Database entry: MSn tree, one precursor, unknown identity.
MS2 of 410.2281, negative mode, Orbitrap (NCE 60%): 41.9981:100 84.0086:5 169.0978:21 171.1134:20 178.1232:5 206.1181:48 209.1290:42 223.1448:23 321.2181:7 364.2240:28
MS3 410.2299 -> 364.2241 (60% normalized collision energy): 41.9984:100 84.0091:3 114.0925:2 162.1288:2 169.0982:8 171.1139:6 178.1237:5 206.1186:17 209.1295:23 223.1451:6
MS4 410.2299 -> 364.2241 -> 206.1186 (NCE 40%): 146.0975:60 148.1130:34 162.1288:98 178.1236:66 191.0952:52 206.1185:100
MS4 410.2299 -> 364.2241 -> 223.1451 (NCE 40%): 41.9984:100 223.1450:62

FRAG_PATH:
C20H32N3O6- -(CH2O2)-> C19H30N3O4- -(C7H14N2O2)-> C12H16NO2-
C20H32N3O6- -(CH2O2)-> C19H30N3O4- -(C7H11NO2)-> C12H19N2O2-
1. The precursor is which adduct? [M+HCOO]-
2. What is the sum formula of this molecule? C19H31N3O4
3. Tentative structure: O=C(CN1C(=O)NC2(CC(C)CC(C)(C)C2)C1=O)NC(C)(CO)C1CC1
